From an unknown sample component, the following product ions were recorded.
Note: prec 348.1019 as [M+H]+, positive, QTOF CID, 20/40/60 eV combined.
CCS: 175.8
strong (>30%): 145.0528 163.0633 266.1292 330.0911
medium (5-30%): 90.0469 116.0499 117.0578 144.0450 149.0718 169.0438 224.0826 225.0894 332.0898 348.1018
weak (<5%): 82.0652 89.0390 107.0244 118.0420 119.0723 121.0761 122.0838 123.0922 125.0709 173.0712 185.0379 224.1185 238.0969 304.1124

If [M+H]+ is correct, the neutral compound is 348.1019 - 1.0073 = 347.0946 Da.
With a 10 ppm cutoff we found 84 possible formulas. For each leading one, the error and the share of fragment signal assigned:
C16H15ClFN5O -0.8 ppm, 95%
C8H19ClFN7O3S +1.0 ppm, 88%
C13H18FN3O5S -1.4 ppm, 94%
C16H17N3O4S +1.9 ppm, 97%
C14H22NO5PS -2.9 ppm, 91%
m/z 304.1124 -> C15H18N3O2S+ (from C16H17N3O4S); no match within C16H15ClFN5O.
Formula C16H17N3O4S matches the most product ion signal (+1.9 ppm, 10 rings plus double bonds).
The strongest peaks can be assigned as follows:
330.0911 C16H16N3O3S+, loss of water (H2O)
169.0438 C7H9N2OS+, loss of C9H9NO3
163.0633 C9H9NO2+, loss of C7H9N2O2S
145.0528 C9H7NO+, loss of C7H11N2O3S
144.0450 C9H6NO+, loss of C7H12N2O3S
117.0578 C8H7N+, loss of C8H11N2O4S
116.0499 C8H6N+, loss of C8H12N2O4S
90.0469 C7H6+, loss of C9H12N3O4S
All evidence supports C16H17N3O4S with the connectivity O=C(O)c1cccc2c1N(S(=O)(=O)c1cn3c(n1)CCCC3)CC2.
